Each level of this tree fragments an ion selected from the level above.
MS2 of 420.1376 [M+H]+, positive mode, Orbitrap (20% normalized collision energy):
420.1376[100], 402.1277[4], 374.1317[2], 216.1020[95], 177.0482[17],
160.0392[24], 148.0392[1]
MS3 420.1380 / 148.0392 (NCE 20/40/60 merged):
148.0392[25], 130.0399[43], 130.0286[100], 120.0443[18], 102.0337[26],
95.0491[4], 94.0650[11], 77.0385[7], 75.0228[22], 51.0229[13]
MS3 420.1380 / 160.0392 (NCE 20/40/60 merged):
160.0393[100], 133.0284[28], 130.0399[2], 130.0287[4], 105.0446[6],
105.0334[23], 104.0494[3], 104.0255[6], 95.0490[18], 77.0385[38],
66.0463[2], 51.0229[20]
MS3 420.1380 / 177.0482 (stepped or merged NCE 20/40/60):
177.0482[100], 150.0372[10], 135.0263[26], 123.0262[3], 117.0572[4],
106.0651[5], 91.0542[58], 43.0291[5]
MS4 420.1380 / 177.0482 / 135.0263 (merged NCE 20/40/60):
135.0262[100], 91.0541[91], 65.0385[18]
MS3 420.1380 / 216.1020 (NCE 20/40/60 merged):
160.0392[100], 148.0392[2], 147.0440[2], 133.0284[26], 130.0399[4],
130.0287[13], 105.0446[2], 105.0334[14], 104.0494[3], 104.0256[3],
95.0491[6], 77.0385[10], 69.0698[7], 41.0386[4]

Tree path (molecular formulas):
C23H22N3O3S+, minus C15H16N2OS gives C8H6NO2+
C23H22N3O3S+, minus C14H16N2OS gives C9H6NO2+
C23H22N3O3S+, minus C14H13NO3 gives C9H9N2S+, minus CH2N2 gives C8H7S+
C23H22N3O3S+, minus C10H8N2OS gives C13H14NO2+
{"formula": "C23H21N3O3S", "smiles": "CC(C)CC(C(=O)Nc1nc(-c2ccccc2)cs1)N1C(=O)c2ccccc2C1=O"}
